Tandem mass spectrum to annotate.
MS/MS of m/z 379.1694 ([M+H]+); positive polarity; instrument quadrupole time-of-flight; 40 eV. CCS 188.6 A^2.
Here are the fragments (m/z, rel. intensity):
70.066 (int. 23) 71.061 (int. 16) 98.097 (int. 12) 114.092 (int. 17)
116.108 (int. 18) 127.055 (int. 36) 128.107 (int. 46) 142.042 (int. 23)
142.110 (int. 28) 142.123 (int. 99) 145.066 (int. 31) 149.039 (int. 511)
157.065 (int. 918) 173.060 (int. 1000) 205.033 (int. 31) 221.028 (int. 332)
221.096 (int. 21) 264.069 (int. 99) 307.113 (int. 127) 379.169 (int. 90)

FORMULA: C19H26N2O4S
SMILES: COc1ccc(S(=O)(=O)NCCN2CCOCC2(C)C)c2ccccc12
